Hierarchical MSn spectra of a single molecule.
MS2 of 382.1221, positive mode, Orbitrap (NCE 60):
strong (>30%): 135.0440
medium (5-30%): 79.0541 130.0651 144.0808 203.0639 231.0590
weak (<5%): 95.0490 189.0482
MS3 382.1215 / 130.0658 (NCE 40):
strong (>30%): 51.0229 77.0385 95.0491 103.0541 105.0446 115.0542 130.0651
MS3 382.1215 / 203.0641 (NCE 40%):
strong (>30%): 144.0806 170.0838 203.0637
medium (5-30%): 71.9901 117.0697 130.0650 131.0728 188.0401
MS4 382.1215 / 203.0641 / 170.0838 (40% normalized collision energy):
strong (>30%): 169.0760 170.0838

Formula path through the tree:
C20H20N3O3S+, minus C11H12N2O3S gives C9H8N+
C20H20N3O3S+, minus C9H9NO3 gives C11H11N2S+, minus HS gives C11H10N2+
adduct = [M+H]+
formula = C20H19N3O3S
smiles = Cc1ccccc1-n1ccnc1SCC(=O)NCc1ccc2c(c1)OCO2
